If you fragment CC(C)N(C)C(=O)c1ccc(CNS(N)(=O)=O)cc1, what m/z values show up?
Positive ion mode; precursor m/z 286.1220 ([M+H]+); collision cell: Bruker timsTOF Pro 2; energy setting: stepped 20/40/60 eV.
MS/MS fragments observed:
BEGIN PEAKS
- 286.1223 (1000) C12H20N3O3S+,
- 120.0817 (385) C8H10N+,
- 244.0755 (383) C9H14N3O3S+,
- 227.0496 (254) C9H11N2O3S+,
- 148.0767 (240) C9H10NO+,
- 132.0455 (151) C8H6NO+,
- 213.0339 (137) C8H9N2O3S+,
- 196.0071 (100) C8H6NO3S+,
- 269.0965 (99) C12H17N2O3S+,
- 91.0554 (96) C7H7+,
- 104.0505 (92) C7H6N+,
- 77.0398 (51) C6H5+
END PEAKS
